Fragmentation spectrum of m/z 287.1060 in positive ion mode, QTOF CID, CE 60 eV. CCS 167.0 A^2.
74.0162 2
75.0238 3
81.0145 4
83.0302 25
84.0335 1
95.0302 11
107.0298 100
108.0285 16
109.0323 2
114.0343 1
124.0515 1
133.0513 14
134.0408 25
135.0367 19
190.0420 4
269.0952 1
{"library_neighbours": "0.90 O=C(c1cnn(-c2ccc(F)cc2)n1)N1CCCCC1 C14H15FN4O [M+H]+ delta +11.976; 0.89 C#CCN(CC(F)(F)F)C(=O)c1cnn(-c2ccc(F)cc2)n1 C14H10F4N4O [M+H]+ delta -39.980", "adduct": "[M+H]+", "formula": "C13H11FN6O", "groups": "amide, benzene ring, pyrazole, aryl fluoride", "smiles": "Cn1ccc(NC(=O)c2cnn(-c3ccc(F)cc3)n2)n1"}
